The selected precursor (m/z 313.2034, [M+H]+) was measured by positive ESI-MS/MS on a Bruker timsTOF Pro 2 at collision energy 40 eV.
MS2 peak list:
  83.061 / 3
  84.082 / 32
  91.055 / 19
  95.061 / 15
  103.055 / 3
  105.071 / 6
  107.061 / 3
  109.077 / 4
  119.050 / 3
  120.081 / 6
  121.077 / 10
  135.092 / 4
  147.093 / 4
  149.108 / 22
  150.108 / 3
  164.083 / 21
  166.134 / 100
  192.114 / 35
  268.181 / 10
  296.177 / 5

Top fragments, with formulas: 192.114 C10H14N3O+; 166.134 C9H16N3+; 164.083 C8H10N3O+; 149.108 C9H13N2+; 121.077 C7H9N2+; 95.061 C5H7N2+; 91.055 C7H7+; 84.082 C5H10N+. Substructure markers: 91.055 = benzyl/tropylium; 84.082 = tetrahydropyridinium (piperidine type). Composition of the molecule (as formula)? C18H24N4O. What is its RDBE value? 9. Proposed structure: Cn1nccc1C1CCN(C(=O)C(CN)c2ccccc2)CC1.
